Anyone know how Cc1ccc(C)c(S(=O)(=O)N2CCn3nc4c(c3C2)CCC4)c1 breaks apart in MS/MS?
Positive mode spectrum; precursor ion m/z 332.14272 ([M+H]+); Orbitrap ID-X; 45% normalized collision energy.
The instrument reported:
# mass/charge, intensity, annotation
162.10239, 100, C9H12N3+
105.06966, 63, C8H9+
332.14243, 44, C17H22N3O2S+
133.07581, 42, C8H9N2+
135.09152, 41, C8H11N2+
123.08021, 36, 
136.09929, 30, C8H12N2+
134.08365, 27, C8H10N2+
169.03169, 23, C8H9O2S+
163.11015, 16, C9H13N3+
108.06798, 7, C6H8N2+
109.07587, 6, C6H9N2+
121.07590, 6, C7H9N2+
79.05402, 3, 
148.08664, 2, C8H10N3+
